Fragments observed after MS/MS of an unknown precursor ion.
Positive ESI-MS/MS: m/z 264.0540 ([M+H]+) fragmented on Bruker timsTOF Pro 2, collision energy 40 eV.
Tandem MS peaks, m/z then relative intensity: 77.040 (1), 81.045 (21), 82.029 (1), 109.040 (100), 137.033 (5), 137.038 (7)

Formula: C12H10ClN3O2
Smiles: O=C(Cn1ncccc1=O)Nc1cccc(Cl)c1
